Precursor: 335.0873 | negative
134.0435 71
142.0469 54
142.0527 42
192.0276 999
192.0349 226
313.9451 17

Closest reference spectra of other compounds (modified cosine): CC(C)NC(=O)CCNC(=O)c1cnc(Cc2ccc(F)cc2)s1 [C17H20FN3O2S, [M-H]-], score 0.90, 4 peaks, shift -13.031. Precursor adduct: [M-H]-. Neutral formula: C16H17FN2O3S. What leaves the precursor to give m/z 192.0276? C6H9NO3. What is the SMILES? CC(C)(CNC(=O)c1cnc(Cc2ccc(F)cc2)s1)C(=O)O. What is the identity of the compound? 3-({2-[(4-fluorophenyl)methyl]-1,3-thiazol-5-yl}formamido)-2,2-dimethylpropanoic acid. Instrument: Bruker timsTOF Pro 2. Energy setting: 40 eV. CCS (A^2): 187.3.
